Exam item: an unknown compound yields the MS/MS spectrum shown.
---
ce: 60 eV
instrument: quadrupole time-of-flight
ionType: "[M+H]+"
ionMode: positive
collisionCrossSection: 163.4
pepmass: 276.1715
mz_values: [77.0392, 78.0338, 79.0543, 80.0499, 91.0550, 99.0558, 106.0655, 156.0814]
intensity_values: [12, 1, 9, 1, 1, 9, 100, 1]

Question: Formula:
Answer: C15H21N3O2
Question: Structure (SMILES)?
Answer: CCC(C)C(=O)Nc1ccccc1CN1CCNC1=O
